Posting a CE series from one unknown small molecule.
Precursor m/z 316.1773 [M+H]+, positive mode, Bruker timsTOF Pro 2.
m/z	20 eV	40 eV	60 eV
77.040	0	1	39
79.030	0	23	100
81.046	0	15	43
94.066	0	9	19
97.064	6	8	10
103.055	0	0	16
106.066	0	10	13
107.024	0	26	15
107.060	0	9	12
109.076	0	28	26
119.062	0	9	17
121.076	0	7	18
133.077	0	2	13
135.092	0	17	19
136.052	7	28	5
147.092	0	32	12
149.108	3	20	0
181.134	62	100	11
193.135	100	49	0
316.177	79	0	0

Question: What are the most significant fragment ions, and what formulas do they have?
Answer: 149.108 C9H13N2+, 147.092 C9H11N2+, 135.092 C8H11N2+, 133.077 C8H9N2+, 121.076 C7H9N2+, 119.062 C7H7N2+, 109.076 C6H9N2+, 107.060 C6H7N2+
Question: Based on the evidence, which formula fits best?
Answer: C16H21N5O2
Question: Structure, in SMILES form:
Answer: COC1CC(C(=O)NCc2cccc(-n3cncn3)c2)N(C)C1
